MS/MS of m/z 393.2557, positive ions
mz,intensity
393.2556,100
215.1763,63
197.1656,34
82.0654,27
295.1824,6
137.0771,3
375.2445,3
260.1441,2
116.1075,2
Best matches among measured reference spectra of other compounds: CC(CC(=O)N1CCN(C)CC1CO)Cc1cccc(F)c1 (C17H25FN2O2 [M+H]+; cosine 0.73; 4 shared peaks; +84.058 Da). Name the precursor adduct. [M+H]+. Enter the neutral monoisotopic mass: 392.2475. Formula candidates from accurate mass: C23H37O3P (+1.0 ppm), C22H33FN2O3 (+2.3 ppm), C22H36N2O2S (-3.4 ppm), C30H32 (-5.0 ppm), C17H33F5N2O2 (+5.6 ppm); 37 CHNOPSFCl formulas within 10 ppm. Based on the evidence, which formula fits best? C22H33FN2O3. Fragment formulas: 295.1824 C16H24FN2O2+; 215.1763 C11H23N2O2+; 197.1656 C11H21N2O+; 82.0654 C5H8N+. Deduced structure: CC(C)CCC(=O)NCC1(O)CCN(C(=O)CC(C)(C)c2ccc(F)cc2)C1. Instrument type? Bruker timsTOF Pro 2. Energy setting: 20 eV. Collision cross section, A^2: 200.0.
